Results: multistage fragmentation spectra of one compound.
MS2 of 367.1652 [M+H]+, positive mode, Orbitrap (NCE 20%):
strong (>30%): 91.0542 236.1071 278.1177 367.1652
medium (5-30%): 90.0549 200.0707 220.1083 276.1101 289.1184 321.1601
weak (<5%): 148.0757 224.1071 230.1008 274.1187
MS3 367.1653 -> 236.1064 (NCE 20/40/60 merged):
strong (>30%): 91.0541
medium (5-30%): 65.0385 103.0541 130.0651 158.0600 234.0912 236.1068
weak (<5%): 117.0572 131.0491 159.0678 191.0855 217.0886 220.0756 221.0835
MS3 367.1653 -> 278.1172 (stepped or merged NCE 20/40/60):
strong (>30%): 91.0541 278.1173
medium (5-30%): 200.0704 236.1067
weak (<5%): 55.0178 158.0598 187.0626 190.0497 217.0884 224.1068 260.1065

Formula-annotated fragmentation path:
C21H23N2O4+ -(C5H9NO3)-> C16H14NO+
C21H23N2O4+ -(C3H7NO2)-> C18H16NO2+
- Based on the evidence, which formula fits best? C21H22N2O4
- Resolved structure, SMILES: CC(NC(=O)CCn1ccc2ccc(OCc3ccccc3)cc21)C(=O)O
